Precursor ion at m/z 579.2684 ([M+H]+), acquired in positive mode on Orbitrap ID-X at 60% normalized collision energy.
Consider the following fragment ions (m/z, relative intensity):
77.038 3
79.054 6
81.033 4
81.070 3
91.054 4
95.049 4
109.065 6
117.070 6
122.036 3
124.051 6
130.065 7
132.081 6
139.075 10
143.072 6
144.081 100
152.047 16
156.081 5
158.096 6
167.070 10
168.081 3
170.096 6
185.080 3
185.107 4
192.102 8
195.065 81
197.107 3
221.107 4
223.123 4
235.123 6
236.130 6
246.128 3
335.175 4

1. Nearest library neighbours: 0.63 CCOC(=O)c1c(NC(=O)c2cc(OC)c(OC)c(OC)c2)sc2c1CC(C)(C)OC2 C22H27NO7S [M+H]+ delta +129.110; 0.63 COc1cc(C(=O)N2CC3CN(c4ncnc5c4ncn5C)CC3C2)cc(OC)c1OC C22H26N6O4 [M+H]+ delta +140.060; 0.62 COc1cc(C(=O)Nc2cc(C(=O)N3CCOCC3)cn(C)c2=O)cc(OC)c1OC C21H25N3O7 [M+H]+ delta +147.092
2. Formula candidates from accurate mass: C23H43ClF4N6S2 (-0.7 ppm), C25H38ClF3N6O4 (+2.8 ppm), C32H38N2O8 (-2.9 ppm), C27H42Cl2F6N2 (-3.1 ppm), C31H44FO5PS (-3.4 ppm); 229 CHNOPSFCl formulas within 5 ppm
3. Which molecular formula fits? C32H38N2O8
4. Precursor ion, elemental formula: C32H39N2O8+
5. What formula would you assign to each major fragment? 195.065 C10H11O4+; 152.047 C8H8O3+; 144.081 C10H10N+
6. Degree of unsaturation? 15
7. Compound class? Alkaloids and derivatives / Yohimbine alkaloids
8. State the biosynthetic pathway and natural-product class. Alkaloids > Tryptophan alkaloids > Yohimbine-like alkaloids
9. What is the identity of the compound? Deserpidine
10. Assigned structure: COC(=O)C1C2CC3c4[nH]c5ccccc5c4CCN3CC2CC(OC(=O)c2cc(OC)c(OC)c(OC)c2)C1OC
